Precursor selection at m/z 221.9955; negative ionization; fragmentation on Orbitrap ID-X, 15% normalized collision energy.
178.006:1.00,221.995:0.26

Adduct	[M-H]-
Formula	C10H6ClNO3
Name	7-Chlorokynurenic acid
Smiles	O=C(O)c1cc(=O)c2ccc(Cl)cc2[nH]1
